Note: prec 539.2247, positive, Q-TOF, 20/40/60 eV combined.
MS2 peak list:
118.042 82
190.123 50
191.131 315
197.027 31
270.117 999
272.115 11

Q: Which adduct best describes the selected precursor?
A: [2M+H]+
Q: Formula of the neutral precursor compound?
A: C13H19NO3S
Q: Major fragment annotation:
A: 270.117 C13H20NO3S+; 197.027 C9H9O3S+; 191.131 C12H17NO+; 190.123 C12H16NO+; 118.042 C8H6O+
Q: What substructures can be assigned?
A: amide; sulfone; benzene ring
Q: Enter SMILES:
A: CCN(CC)C(=O)c1ccc(CS(C)(=O)=O)cc1
Q: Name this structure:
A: N,N-diethyl-4-(methanesulfonylmethyl)benzamide
